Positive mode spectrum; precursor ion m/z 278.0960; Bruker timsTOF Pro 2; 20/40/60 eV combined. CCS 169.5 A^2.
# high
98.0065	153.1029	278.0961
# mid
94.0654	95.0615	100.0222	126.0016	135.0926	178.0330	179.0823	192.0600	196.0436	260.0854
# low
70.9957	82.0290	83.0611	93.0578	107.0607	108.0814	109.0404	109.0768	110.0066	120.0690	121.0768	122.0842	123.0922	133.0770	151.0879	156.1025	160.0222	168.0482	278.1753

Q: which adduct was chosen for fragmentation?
[M+H]+
Mass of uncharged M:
277.0885
Neutral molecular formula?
C13H15N3O2S
What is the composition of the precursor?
C13H16N3O2S+
MS2 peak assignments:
153.1029 C8H13N2O+; 126.0016 C5H4NOS+; 98.0065 C4H4NS+
Please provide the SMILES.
n1cc(C2OCCC2C(=O)Nc2ccsc2)cn1C
Molecule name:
(2S,3S)-2-(1-methyl-1H-pyrazol-4-yl)-N-(thiophen-3-yl)oxolane-3-carboxamide
